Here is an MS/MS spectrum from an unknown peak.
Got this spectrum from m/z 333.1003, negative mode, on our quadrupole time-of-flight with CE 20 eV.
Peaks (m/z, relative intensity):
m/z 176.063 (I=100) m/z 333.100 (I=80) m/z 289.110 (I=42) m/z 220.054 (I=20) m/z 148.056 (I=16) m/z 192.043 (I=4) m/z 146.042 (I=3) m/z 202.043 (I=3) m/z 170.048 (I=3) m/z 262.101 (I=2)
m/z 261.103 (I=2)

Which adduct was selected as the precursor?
[M-H]-
Neutral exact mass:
334.1077
Formula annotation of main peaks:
289.110 C14H14FN4O2-, 176.063 C9H7FN3-
Which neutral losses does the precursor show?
CO2 (carbon dioxide) to 289.110
Which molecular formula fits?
C15H15FN4O4
Structure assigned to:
4-[1-(4-fluorophenyl)-5-methyl-1H-1,2,3-triazole-4-carbonyl]morpholine-3-carboxylic acid
SMILES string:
Cc1c(C(=O)N2CCOCC2C(=O)O)nnn1-c1ccc(F)cc1
